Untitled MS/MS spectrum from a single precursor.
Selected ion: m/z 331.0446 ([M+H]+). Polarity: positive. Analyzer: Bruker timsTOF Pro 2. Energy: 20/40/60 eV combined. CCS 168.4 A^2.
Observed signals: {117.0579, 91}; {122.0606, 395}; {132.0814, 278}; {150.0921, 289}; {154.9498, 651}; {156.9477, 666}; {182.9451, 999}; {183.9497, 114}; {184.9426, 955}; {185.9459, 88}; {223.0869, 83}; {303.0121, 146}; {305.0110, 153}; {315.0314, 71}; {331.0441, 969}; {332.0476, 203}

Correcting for [M+H]+, the parent compound comes out at 331.0446 - 1.0073 = 330.0373 Da.
Allowing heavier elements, C16H15BrN2O fits at +1.7 ppm (RDBE 10).
Peak-by-peak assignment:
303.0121 C14H12BrN2O+, loss of ethylene (C2H4)
182.9451 C7H4BrO+, loss of C9H12N2
154.9498 C6H4Br+, loss of C10H12N2O
132.0814 C9H10N+, loss of C7H6BrNO
122.0606 C7H8NO+, loss of C9H8BrN
Cleaved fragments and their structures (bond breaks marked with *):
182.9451 *C(=O)c1ccccc1Br
154.9498 *c1ccccc1Br
132.0814 *c1ccc2c(c1)NCCC2
122.0606 *NC(=O)c1ccccc1*
Result: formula C16H15BrN2O, SMILES O=C(Nc1ccc2c(c1)NCCC2)c1ccccc1Br
